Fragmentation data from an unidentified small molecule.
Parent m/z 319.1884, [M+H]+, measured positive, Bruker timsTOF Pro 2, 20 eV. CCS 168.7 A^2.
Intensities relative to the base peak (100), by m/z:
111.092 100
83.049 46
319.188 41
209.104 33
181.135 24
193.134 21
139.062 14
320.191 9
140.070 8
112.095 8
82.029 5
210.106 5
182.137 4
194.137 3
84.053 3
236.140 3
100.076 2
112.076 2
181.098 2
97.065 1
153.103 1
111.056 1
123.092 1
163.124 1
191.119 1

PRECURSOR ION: C15H23N6O2+
FORMULA: C15H22N6O2
RDBE: 8
GROUPS: amide, pyrazole
SMILES: Cc1nn(C)c(C)c1C1OCCC1CNC(=O)c1cnnn1C
NAME: 1-methyl-N-{[(2S,3R)-2-(1,3,5-trimethyl-1H-pyrazol-4-yl)oxolan-3-yl]methyl}-1H-1,2,3-triazole-5-carboxamide
